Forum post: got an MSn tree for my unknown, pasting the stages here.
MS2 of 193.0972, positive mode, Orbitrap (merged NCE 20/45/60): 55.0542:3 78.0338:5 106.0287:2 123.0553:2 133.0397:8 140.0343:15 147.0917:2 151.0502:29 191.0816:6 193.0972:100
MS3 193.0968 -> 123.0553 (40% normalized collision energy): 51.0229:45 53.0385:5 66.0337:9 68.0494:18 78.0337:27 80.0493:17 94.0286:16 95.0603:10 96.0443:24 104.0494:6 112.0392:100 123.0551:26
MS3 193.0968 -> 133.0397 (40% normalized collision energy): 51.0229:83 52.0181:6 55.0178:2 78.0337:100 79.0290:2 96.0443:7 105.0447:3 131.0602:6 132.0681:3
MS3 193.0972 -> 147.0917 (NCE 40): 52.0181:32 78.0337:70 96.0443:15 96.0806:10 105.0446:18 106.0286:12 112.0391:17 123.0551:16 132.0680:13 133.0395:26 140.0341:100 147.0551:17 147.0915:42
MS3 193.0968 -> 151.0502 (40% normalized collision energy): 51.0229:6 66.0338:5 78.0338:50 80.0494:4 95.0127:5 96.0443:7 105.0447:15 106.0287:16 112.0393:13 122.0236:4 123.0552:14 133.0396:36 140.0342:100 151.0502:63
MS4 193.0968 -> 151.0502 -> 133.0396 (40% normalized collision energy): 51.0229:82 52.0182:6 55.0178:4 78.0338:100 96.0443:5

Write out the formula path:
C10H13N2O2+ -(C4H6O)-> C6H7N2O+
C10H13N2O2+ -(C3H8O)-> C7H5N2O+
C10H13N2O2+ -(CH2O2)-> C9H11N2+
C10H13N2O2+ -(C3H6)-> C7H7N2O2+ -(H2O)-> C7H5N2O+
Precursor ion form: [M+H]+
MolecularFormula: C10H12N2O2
Structural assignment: n1cc(C(=O)O)ccc1N1CCCC1
